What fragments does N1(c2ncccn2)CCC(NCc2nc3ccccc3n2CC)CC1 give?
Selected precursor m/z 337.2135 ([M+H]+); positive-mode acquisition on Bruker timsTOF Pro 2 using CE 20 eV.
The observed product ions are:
strong (above 30% of base peak):
147.0921, 159.0921, 337.2141
medium (5-30%):
162.1032, 188.1189
weak (below 5%):
108.0564, 122.0722
CCS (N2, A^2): 179.8
